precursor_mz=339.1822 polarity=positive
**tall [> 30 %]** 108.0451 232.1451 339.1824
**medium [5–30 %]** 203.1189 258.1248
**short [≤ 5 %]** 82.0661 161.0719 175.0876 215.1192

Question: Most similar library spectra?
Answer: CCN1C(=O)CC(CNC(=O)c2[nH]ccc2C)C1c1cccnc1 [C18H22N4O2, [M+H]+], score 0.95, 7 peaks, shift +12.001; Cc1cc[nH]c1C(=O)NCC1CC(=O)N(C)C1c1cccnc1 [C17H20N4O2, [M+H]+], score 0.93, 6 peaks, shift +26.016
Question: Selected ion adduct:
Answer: [M+H]+
Question: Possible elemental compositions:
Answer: C19H22N4O2 (+1.9 ppm), C18H26O6 (+5.9 ppm), C16H26N4O2S (-8.1 ppm), C16H23F5N2 (-9.5 ppm), C24H22N2 (-10.0 ppm); 39 CHNOPSFCl formulas within 10 ppm
Question: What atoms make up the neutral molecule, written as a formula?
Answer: C19H22N4O2
Question: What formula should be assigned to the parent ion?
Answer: C19H23N4O2+
Question: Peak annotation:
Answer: 258.1248 C14H16N3O2+; 232.1451 C13H18N3O+; 203.1189 C12H15N2O+; 108.0451 C6H6NO+; 82.0661 C5H8N+
Question: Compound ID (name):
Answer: N-{[(2R,3S)-1-cyclopropyl-5-oxo-2-(pyridin-3-yl)pyrrolidin-3-yl]methyl}-3-methyl-1H-pyrrole-2-carboxamide
Question: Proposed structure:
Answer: Cc1cc[nH]c1C(=O)NCC1CC(=O)N(C2CC2)C1c1cccnc1
Question: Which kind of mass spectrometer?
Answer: Bruker timsTOF Pro 2
Question: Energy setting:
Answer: 20 eV
Question: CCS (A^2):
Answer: 185.4
